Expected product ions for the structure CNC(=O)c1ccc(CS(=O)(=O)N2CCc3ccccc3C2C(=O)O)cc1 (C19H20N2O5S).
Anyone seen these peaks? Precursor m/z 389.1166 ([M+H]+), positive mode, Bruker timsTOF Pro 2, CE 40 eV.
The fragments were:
#m/z;abundance
120.0812;100
148.0762;56
130.0655;7
279.1496;4
118.0418;4
132.0810;3
90.0473;2
105.0707;2
